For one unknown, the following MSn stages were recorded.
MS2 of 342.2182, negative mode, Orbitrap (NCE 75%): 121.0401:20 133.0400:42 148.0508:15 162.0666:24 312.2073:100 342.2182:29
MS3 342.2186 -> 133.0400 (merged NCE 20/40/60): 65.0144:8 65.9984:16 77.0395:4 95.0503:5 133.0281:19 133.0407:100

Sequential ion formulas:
C20H28N3O2- -(C13H23NO)-> C7H5N2O-
adduct	[M-H]-
formula	C20H29N3O2
smiles	CN(CC12CC3CC(CC(C3)C1)C2)C(=O)c1cn[nH]c1C1CCOC1
